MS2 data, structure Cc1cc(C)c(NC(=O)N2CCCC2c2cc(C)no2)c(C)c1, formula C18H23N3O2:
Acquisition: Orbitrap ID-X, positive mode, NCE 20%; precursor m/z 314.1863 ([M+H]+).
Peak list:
314.1866 (100.0)
153.1021 (25.4)
70.0650 (18.7)
112.0755 (11.7)
124.0756 (11.6)
179.0815 (9.9)
136.0757 (3.6)
